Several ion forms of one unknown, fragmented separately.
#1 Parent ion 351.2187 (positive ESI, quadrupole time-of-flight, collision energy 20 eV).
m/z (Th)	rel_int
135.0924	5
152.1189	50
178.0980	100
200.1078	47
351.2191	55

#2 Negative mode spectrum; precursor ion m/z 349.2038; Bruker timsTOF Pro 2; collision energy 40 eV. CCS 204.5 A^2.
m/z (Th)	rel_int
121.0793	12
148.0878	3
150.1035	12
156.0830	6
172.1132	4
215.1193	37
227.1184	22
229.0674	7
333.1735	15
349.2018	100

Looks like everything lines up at 350.2114 from 351.2187 as [M+H]+, 350.2111 from 349.2038 as [M-H]- neutral.
{"formula": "C21H26N4O", "fragments": "from the [M+H]+ precursor, 200.1078 C13H14NO+, 178.0980 C9H12N3O+, 152.1189 C8H14N3+, 135.0924 C8H11N2+", "smiles": "CC(C)(C)c1ccc2cc(C(=O)N3CCC(c4ccn[nH]4)CC3)[nH]c2c1"}
